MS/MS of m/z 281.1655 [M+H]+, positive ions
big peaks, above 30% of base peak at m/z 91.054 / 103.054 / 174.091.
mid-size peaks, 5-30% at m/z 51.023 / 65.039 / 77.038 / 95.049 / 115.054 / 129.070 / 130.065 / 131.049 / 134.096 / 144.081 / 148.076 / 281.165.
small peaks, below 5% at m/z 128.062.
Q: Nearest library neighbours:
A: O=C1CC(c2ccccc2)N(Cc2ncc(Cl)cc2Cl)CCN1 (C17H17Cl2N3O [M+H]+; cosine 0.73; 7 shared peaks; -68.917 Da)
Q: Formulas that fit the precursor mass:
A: C10H22ClFN6 (+1.3 ppm), C18H20N2O (+2.4 ppm), C16H25O2P (-3.5 ppm), C8H21FN8S (-4.2 ppm), C17H25ClO (-4.2 ppm); 8 CHNOPSFCl formulas within 5 ppm
Q: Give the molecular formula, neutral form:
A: C18H20N2O
Q: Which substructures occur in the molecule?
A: amide; primary amine; benzene ring
Q: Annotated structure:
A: c1ccc(CN(CCN)C(=O)C2Cc3ccccc32)cc1
Q: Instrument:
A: Orbitrap ID-X, MSn scans merged into one pseudo-MS2
Q: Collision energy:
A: stepped or merged NCE 20/30/40/60
